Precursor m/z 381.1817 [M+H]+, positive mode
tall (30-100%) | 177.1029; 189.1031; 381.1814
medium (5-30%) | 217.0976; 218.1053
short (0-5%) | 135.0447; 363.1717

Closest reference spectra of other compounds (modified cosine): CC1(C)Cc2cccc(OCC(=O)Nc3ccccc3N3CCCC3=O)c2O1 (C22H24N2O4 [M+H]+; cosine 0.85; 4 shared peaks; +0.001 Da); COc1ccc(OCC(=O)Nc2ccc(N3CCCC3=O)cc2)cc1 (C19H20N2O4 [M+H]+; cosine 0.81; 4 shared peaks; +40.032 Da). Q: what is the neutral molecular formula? C22H24N2O4. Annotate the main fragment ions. 218.1053 C12H14N2O2+, 189.1031 C11H13N2O+, 177.1029 C10H13N2O+. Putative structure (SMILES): CC1(C)Cc2cccc(OCC(=O)Nc3ccc(N4CCCC4=O)cc3)c2O1. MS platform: Bruker timsTOF Pro 2. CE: 20 eV. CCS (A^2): 201.1.
